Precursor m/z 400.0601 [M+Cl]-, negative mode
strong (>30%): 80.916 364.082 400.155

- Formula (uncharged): C15H18F3NO4S
- Major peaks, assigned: 364.082 C15H17F3NO4S-
- Tentative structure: C1CCC(C(C)CC(=O)O)CN1S(=O)(=O)c1ccc(F)c(F)c1F
- Instrument: Orbitrap ID-X
- CE: merged NCE 20/45/60
